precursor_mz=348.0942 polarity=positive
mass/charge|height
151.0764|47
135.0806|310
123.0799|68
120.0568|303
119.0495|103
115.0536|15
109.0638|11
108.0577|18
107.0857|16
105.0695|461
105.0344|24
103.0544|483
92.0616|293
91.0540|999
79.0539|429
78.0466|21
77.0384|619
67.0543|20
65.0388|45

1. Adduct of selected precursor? [M+H]+
2. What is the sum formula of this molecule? C14H21NO5S2
3. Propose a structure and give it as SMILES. COc1cc(C)c(S(=O)(=O)NCC2(S(C)(=O)=O)CC2)cc1C
4. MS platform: Bruker timsTOF Pro 2
5. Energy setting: 60 eV
6. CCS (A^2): 178.2
